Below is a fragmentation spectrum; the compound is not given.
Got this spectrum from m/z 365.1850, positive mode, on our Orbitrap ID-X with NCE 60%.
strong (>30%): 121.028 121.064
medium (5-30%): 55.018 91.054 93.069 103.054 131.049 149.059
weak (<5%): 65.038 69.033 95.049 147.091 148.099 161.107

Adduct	[M+H]+
Formula	C22H24N2O3
Smiles	CCOc1ccccc1C(=O)Nc1ccc2c(c1)CCCN2C(=O)C1CC1
